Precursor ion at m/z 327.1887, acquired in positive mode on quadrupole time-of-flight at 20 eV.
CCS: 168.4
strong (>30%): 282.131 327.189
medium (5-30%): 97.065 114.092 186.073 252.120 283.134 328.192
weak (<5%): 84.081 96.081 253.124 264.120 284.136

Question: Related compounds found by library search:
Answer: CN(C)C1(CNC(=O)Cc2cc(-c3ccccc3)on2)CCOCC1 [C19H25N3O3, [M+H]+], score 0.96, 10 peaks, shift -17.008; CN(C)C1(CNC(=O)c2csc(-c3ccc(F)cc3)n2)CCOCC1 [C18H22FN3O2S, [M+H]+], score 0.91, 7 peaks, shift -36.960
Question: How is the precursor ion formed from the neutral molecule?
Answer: [M+H]+
Question: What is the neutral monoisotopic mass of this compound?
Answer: 326.1806
Question: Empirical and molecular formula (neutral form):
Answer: C17H24F2N2O2
Question: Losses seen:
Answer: C2H7N (dimethylamine or ethylamine) to 282.131
Question: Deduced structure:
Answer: C(Cc1cccc(F)c1F)C(=O)NCC1(N(C)C)CCOCC1
